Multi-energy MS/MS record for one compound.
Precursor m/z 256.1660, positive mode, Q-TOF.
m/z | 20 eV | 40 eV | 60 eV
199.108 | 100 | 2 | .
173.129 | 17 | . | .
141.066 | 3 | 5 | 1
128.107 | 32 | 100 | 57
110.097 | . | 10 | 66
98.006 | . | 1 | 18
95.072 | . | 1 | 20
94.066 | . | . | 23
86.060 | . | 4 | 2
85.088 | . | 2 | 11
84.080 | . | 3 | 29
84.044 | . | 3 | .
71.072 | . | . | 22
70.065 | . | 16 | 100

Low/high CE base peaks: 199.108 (C9H15N2O3+) / 70.065 (C4H8N+).
Note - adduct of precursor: [M+H]+. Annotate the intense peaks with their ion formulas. 199.108 C9H15N2O3+; 173.129 C8H17N2O2+; 128.107 C7H14NO+; 110.097 C7H12N+; 95.072 C6H9N+; 94.066 C6H8N+; 85.088 C5H11N+; 84.080 C5H10N+. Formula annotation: C12H21N3O3. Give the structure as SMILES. CC1CN(CC(=O)NC(=O)NC2CC2)CC(C)O1.
